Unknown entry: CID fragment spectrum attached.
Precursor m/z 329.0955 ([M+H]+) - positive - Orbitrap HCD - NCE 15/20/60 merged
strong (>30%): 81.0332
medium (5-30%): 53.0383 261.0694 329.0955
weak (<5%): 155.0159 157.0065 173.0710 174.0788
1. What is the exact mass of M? 328.0882
2. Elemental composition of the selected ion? C17H17N2O3S+
3. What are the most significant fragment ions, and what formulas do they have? 261.0694 C13H13N2O2S+; 81.0332 C5H5O+; 53.0383 C4H5+
4. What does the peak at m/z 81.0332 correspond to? C5H5O+
5. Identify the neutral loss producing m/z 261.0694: C4H4O
6. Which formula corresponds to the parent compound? C17H16N2O3S
7. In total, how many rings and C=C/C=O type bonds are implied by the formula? 11
8. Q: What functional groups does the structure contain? aniline nitrogen, sulfonamide, benzene ring, pyridine, furan
9. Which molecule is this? N-(2-furylmethyl)-4-methyl-N-(2-pyridinyl)benzenesulfonamide
10. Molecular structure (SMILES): c1(S(=O)(=O)N(Cc2ccco2)c2ccccn2)ccc(C)cc1
